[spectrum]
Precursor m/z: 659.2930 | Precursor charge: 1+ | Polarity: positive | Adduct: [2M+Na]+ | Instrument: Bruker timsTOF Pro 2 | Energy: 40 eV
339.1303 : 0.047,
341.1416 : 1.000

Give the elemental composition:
C16H22N4OS
